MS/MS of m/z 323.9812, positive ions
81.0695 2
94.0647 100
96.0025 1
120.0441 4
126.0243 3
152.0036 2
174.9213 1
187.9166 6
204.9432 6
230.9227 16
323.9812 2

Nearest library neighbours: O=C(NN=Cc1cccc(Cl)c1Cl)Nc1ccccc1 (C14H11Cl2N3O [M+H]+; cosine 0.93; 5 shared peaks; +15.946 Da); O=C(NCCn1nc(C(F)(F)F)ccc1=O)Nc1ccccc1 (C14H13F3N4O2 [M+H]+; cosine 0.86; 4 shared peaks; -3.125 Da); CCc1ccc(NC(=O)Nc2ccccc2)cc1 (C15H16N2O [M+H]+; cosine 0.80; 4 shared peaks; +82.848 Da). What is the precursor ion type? [M+H]+. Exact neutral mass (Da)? 322.9728. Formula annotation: C12H10BrN3OS. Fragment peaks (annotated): 230.9227 C6H4BrN2OS+, 204.9432 C5H6BrN2S+, 94.0647 C6H8N+. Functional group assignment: urea, benzene ring, thiophene, aryl bromide. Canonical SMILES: c1cc(Br)sc1C=NNC(=O)Nc1ccccc1. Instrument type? Orbitrap ID-X. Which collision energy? NCE 30.
